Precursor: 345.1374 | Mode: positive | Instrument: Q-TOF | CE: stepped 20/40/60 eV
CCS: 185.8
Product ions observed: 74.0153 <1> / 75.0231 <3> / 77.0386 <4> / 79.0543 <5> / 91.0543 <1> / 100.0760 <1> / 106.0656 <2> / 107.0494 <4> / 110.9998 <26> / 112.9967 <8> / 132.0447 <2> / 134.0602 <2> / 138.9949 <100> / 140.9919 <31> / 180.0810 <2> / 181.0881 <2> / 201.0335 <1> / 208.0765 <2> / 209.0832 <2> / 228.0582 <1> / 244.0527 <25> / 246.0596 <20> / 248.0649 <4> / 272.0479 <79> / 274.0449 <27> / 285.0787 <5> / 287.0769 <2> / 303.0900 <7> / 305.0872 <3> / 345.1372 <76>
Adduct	[M+H]+
Precursor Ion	C19H22ClN2O2+
Diagnostic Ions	77.0386 = phenyl
Formula	C19H21ClN2O2
Rdbe	10
Smiles	Cc1ccc(NC(=O)c2ccccc2Cl)cc1C(=O)N(C)C(C)C
